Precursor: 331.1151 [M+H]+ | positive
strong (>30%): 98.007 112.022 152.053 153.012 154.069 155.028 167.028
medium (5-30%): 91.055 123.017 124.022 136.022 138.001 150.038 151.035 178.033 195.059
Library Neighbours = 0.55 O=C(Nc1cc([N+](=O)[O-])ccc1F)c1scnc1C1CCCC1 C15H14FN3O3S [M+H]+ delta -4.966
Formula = C14H22N2O3S2
Precursor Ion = C14H23N2O3S2+
Fragments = 155.028 C6H7N2OS+; 154.069 C8H12NS+; 153.012 C6H5N2OS+; 112.022 C5H6NS+; 98.007 C4H4NS+
Groups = amide; sulfone; thiazole
Name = 4-cyclopentyl-N-(2-methanesulfonyl-2-methylpropyl)-1,3-thiazole-5-carboxamide
Smiles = CC(C)(CNC(=O)c1scnc1C1CCCC1)S(C)(=O)=O
Instrument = Bruker timsTOF Pro 2
Collision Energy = 60 eV
Ccs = 177.0
